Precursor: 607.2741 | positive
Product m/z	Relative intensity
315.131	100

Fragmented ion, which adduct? [2M+Na]+
Write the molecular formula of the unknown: C15H20N2O4
Give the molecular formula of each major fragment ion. 315.131 C15H20N2NaO4+
Instrument: Bruker timsTOF Pro 2
Collision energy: 20 eV
Collision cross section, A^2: 227.2
